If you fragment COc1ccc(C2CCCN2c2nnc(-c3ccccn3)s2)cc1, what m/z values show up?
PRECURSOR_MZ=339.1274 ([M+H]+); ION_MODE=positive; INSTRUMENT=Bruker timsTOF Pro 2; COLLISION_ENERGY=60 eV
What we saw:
77.0398 = 23 = C6H5+
78.0383 = 20
91.0555 = 100 = C7H7+
103.0553 = 46 = C8H7+
104.0378 = 28
105.0456 = 13
105.0711 = 19 = C8H9+
107.0500 = 17 = C7H7O+
115.0552 = 25 = C9H7+
116.0622 = 15 = C9H8+
117.0705 = 19 = C9H9+
121.0658 = 94 = C8H9O+
127.0549 = 25 = C10H7+
128.0630 = 56 = C10H8+
129.0704 = 36 = C10H9+
130.0777 = 18 = C10H10+
131.0501 = 93 = C9H7O+
145.0654 = 25 = C10H9O+
146.0736 = 71
162.0127 = 10 = C7H4N3S+
Collision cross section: 178.8
